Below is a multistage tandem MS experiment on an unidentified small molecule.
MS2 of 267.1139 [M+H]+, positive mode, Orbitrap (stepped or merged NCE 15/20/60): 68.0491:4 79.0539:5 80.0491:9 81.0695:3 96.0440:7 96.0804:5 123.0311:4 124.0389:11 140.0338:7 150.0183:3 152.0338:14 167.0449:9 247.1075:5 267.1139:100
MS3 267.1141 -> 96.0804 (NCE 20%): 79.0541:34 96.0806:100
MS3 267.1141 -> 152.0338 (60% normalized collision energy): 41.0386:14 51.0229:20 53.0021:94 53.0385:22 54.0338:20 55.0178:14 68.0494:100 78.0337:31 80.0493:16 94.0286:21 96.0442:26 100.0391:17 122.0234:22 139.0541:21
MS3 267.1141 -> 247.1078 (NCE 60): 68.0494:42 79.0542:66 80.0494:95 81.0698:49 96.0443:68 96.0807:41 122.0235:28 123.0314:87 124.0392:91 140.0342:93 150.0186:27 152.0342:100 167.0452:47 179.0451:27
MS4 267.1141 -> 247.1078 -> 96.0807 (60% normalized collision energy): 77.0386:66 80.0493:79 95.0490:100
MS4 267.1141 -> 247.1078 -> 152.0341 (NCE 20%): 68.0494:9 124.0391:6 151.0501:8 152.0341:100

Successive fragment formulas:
C13H16FN2O3+ -(C7H6FNO3)-> C6H10N+
C13H16FN2O3+ -(C6H10FN)-> C7H6NO3+
C13H16FN2O3+ -(FH)-> C13H15N2O3+ -(C7H5NO3)-> C6H10N+
C13H16FN2O3+ -(FH)-> C13H15N2O3+ -(C6H9N)-> C7H6NO3+
{"formula": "C13H15FN2O3", "smiles": "O=C(NC1CCCCC1F)c1cncc(C(=O)O)c1"}
